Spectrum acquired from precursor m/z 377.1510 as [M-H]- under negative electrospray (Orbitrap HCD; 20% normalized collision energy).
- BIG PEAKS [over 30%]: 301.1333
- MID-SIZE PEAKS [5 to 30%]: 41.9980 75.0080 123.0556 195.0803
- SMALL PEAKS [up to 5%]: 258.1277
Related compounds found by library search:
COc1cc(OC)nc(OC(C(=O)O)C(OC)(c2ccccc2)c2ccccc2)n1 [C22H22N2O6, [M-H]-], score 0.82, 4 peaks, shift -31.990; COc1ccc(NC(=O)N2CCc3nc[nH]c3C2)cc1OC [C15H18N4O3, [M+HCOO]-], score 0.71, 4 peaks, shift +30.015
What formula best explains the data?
C22H22N2O4
Assigned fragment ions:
301.1333 C20H17N2O-
Candidate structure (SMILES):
COC(c1ccccc1)(c1ccccc1)C(Oc1nc(C)cc(C)n1)C(=O)O
Identify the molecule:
Ambrisentan
